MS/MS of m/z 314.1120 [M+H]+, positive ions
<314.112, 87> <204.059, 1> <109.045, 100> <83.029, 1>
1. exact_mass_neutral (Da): 313.1049
2. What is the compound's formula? C17H16FN3S
3. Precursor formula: C17H17FN3S+
4. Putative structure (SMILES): Fc1ccc(CNc2ncnc3sc4c(c23)CCCC4)cc1
5. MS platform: Orbitrap ID-X
6. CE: stepped or merged NCE 20/45/60
